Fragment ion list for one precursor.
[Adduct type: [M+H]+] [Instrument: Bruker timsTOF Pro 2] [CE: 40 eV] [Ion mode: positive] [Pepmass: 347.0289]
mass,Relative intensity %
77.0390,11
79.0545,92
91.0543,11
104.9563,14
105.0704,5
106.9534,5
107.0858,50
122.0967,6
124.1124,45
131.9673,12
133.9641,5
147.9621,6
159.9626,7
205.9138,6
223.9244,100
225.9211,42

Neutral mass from [M+H]+: 347.0289 - 1.0073 = 346.0216 Da.
Filtering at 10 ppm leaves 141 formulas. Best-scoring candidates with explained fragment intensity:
C8H12F2N4O5S2 -0.3 ppm, 78%
C13H15ClN2O3S2 +1.0 ppm, 90%
C12H15N2O4PS2 +1.6 ppm, 88%
C9H16FN2O5PS2 -1.7 ppm, 90%
C10H16ClFN2O4S2 -2.3 ppm, 88%
Result: C13H15ClN2O3S2 (+1.0 ppm, RDBE 7). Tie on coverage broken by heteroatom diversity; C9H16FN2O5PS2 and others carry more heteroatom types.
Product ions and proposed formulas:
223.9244 C5H3ClNO3S2+, loss of C8H13N
131.9673 C4H3ClNS+, loss of C9H13NO3S
124.1124 C8H14N+, loss of C5H2ClNO3S2
107.0858 C8H11+, loss of C5H5ClN2O3S2
91.0543 C7H7+, loss of C6H9ClN2O3S2
79.0545 C6H7+, loss of C7H9ClN2O3S2
77.0390 C6H5+, loss of C7H11ClN2O3S2
Fragment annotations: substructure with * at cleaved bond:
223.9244 *C(=O)c1cc(Cl)sc1S(N)(=O)=O
124.1124 *NC1C2C3CCC(C3)C12
107.0858 *C1C2C3CCC(C3)C12
91.0543 *C1C2CCC(C2)C1*
Result: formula C13H15ClN2O3S2, SMILES NS(=O)(=O)c1sc(Cl)cc1C(=O)NC1C2C3CCC(C3)C12
